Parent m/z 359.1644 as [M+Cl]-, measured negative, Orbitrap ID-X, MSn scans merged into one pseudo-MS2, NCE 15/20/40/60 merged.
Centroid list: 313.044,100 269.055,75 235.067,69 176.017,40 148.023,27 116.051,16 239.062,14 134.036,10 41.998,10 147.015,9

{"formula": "C19H24N4O", "smiles": "C1C2CCC(CC1n1cccn1)N2C(=O)Nc1ccc(C)c(C)c1"}
